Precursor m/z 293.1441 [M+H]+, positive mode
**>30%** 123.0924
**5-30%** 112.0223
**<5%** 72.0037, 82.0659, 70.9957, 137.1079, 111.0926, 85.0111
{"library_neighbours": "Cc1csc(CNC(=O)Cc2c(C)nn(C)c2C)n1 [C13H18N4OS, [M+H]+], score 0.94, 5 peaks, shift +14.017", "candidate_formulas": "C15H26Cl2O (+2.6 ppm), C19H17FN2 (-2.6 ppm), C14H20N4OS (+3.6 ppm), C11H18F2N4O3 (+7.3 ppm), C13H24O5S (+8.1 ppm); 24 CHNOPSFCl formulas within 10 ppm", "formula": "C14H20N4OS", "precursor_ion": "C14H21N4OS+", "fragments": "123.0924 C7H11N2+; 112.0223 C5H6NS+", "smiles": "Cc1csc(CNC(=O)CCc2c(C)nn(C)c2C)n1", "instrument": "Bruker timsTOF Pro 2", "collision_energy": "60 eV", "ccs": "165.9"}
